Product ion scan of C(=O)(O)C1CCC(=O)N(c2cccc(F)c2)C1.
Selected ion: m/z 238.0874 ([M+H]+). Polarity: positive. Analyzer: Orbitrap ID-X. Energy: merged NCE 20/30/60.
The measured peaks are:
```
55.0177;3
96.0369;6
97.0447;10
113.0397;3
122.0400;3
124.0554;100
176.0505;2
194.0609;2
238.0872;68
```
